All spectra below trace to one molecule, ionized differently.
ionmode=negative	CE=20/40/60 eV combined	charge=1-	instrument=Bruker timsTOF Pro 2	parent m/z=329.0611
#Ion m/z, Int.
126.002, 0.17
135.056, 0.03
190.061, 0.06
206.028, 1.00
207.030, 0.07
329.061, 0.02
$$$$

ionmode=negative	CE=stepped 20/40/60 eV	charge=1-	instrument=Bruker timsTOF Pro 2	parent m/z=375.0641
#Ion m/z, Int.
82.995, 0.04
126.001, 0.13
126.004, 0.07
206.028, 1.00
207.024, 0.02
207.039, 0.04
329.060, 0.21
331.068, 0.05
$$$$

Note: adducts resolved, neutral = 330.0684 from 329.0611 as [M-H]-, 330.0659 from 375.0641 as [M+HCOO]-.
{"formula": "C16H14N2O4S", "fragments": "from the [M-H]- precursor, 206.028 C10H8NO2S-, 126.002 C5H4NOS-", "smiles": "O=C(NCc1ccco1)c1ccc(C(=O)NCc2ccco2)s1"}
